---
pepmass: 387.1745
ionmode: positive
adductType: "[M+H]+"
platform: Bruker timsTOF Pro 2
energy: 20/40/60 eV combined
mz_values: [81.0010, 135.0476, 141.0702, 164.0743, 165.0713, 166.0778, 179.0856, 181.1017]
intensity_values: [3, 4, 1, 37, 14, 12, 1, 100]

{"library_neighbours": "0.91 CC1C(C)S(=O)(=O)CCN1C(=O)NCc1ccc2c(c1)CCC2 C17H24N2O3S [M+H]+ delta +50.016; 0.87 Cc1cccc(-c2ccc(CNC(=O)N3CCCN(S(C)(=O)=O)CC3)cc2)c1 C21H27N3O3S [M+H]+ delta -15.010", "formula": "C21H26N2O3S", "fragments": "181.1017 C14H13+, 166.0778 C13H10+, 165.0713 C13H9+, 164.0743 C6H14NO2S+, 135.0476 C5H11O2S+, 81.0010 CH5O2S+", "smiles": "O=S1(=O)CCN(C(=O)NCc2ccc(-c3ccccc3)c(C)c2)CC(C)C1", "name": "6-methyl-N-({2-methyl-[1,1'-biphenyl]-4-yl}methyl)-1,1-dioxo-1lambda6,4-thiazepane-4-carboxamide"}
